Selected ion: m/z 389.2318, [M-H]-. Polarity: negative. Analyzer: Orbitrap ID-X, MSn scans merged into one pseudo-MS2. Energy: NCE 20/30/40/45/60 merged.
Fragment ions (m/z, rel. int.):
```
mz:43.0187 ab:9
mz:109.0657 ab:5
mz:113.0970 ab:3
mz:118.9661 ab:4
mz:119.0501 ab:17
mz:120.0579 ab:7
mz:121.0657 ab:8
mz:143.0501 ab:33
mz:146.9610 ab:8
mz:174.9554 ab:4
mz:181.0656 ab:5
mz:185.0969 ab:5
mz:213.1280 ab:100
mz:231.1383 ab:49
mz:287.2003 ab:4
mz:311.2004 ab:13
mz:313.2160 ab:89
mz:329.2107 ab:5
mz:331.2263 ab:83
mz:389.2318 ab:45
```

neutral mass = 390.2406
formula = C23H34O5
fragments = 331.2263 C21H31O3-; 313.2160 C21H29O2-; 231.1383 C15H19O2-; 213.1280 C15H17O-; 143.0501 C10H7O-
class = Phenoxyacetic acid derivatives
groups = carboxylic acid, alcohol, benzene ring
smiles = C1c2c(cccc2OCC(=O)O)CC2C1CC(O)C2CCC(O)CCCCC
name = Treprostinil
